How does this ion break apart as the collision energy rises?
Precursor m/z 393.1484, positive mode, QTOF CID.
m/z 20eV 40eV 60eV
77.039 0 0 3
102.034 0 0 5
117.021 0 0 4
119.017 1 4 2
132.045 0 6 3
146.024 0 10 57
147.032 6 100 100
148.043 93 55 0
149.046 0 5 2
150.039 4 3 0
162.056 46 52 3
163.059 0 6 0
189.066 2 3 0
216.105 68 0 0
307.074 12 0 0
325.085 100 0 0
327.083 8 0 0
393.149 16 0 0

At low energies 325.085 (C14H17N2O5S+) dominates the spectrum; 147.032 (C8H5NO2+) does so at high energies.
1. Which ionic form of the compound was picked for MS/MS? [M+H]+
2. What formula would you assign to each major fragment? 325.085 C14H17N2O5S+; 307.074 C14H15N2O4S+; 216.105 C10H18NO2S+; 162.056 C9H8NO2+; 148.043 C5H10NO2S+; 147.032 C8H5NO2+; 146.024 C8H4NO2+
3. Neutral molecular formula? C19H24N2O5S
4. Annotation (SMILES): S1(=O)(=O)CCC(N(C(=O)COc2ccc(C#N)cc2OC)C2CCCC2)C1
5. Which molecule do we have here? 2-(4-cyano-2-methoxyphenoxy)-N-cyclopentyl-N-(1,1-dioxo-1lambda6-thiolan-3-yl)acetamide
